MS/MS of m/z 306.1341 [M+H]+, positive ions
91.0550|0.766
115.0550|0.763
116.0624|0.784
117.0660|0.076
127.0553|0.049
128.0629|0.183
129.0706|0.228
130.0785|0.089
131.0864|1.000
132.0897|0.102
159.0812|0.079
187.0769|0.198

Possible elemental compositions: C16H19NO5 (+1.6 ppm), C14H18F3NO3 (+9.7 ppm), C20H19NS (+9.8 ppm); 30 CHNOPSFCl formulas within 10 ppm. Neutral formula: C16H19NO5. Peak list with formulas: 187.0769 C12H11O2+, 159.0812 C11H11O+, 131.0864 C10H11+, 130.0785 C10H10+, 129.0706 C10H9+, 128.0629 C10H8+, 116.0624 C9H8+, 115.0550 C9H7+. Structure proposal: Cc1ccc(C)c2c(C)c(C(=O)NC(C(=O)O)C(C)O)oc12. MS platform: Bruker timsTOF Pro 2. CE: 60 eV. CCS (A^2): 172.5.
